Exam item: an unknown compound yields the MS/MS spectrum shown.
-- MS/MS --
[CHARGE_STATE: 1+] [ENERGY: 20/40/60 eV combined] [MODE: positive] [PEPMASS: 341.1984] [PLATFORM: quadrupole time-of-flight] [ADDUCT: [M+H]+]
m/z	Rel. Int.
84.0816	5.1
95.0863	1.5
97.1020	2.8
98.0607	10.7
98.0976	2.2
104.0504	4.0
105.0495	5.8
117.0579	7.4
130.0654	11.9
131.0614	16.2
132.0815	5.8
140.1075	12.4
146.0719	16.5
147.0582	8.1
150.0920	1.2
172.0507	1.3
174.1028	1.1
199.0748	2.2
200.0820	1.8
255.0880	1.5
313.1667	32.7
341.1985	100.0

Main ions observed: 313.1667 C17H21N4O2+; 146.0719 C8H8N3+; 131.0614 C8H7N2+. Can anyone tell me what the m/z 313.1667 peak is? C17H21N4O2+. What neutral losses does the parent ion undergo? C2H4 (ethylene) to 313.1667. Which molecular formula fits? C19H24N4O2. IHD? 10. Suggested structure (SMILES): o1nc(C2(c3ccncc3)CCC2)nc1C1(CC(C)C)CCNC1=O.
